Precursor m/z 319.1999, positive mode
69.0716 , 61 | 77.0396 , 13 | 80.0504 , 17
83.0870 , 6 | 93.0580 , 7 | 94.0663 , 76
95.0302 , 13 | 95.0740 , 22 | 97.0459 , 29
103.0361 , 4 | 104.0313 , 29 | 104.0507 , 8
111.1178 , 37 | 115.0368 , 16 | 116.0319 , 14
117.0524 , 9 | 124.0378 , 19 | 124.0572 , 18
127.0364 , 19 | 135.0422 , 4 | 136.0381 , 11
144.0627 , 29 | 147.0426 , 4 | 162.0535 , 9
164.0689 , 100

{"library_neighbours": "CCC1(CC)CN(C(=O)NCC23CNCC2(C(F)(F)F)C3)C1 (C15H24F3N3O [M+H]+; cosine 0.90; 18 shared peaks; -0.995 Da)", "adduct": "[M+H]+", "candidate_formulas": "C16H25F3N2O (+2.3 ppm), C8H24F2N8O3 (-4.1 ppm), C15H27FN2O4 (-9.0 ppm); 17 CHNOPSFCl formulas within 10 ppm", "formula": "C16H25F3N2O", "fragments": "164.0689 C7H9F3N+; 162.0535 C7H7F3N+; 136.0381 C5H5F3N+; 124.0378 C4H5F3N+; 111.1178 C8H15+; 104.0313 C4H4F2N+; 95.0740 C6H9N+; 69.0716 C5H9+", "smiles": "CC(C)(C(=O)NCC12CNCC1(C(F)(F)F)C2)C1CCCC1", "name": "rac-2-cyclopentyl-2-methyl-N-{[(1R,5S)-5-(trifluoromethyl)-3-azabicyclo[3.1.0]hexan-1-yl]methyl}propanamide", "instrument": "Bruker timsTOF Pro 2", "collision_energy": "60 eV", "ccs": "171.7"}
